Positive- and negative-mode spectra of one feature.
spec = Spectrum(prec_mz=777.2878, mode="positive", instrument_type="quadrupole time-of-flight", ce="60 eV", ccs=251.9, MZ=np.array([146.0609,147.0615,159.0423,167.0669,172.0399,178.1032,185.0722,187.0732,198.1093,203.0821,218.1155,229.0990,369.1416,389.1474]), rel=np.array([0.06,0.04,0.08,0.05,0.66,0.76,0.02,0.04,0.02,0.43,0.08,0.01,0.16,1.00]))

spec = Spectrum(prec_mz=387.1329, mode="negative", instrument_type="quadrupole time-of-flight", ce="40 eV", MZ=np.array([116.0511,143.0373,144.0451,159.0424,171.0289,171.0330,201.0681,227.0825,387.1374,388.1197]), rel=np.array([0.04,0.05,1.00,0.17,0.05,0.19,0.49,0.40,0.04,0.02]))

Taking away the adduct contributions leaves 388.1403 from 777.2878 as [2M+H]+, 388.1402 from 387.1329 as [M-H]-.
Which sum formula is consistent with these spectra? C21H19F3N2O2. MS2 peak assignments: from the [2M+H]+ precursor, 389.1474 C21H20F3N2O2+, 218.1155 C11H15F3N+, 187.0732 C10H10F3+, 178.1032 C11H13FN+, 167.0669 C10H9F2+. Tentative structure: CC(Cc1ccccc1C(F)(F)F)N(C)C(=O)c1c[nH]c(=O)c2ccccc12.
